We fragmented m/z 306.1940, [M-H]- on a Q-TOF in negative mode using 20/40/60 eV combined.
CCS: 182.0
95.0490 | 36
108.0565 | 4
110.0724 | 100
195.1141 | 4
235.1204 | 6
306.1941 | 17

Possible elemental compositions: C15H25N5O2 (+1.5 ppm), C10H26ClN9 (+4.3 ppm), C14H29NO6 (+5.8 ppm), C13H24F3N5 (+9.4 ppm), C12H29N5O2S (-9.5 ppm); 9 CHNOPSFCl formulas within 10 ppm. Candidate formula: C15H25N5O2. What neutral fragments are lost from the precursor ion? C4H9N (pyrrolidine) to 235.1204. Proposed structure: Cc1cc(NC(=O)NC(C(=O)N2CCCC2)C(C)C)n(C)n1.
